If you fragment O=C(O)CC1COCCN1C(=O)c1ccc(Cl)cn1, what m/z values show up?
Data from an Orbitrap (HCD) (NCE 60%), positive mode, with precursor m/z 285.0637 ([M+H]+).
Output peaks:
mz = np.array([130.0053, 158.0004, 139.0057, 111.9947, 45.0333, 86.0598, 183.0322, 154.0054])
abundance = np.array([100, 28, 18, 3, 3, 3, 3, 2])
ion = ["", "", "C6H4ClN2+", "C5H3ClN+", "C2H5O+", "C4H8NO+", "C8H8ClN2O+", "C7H5ClNO+"]
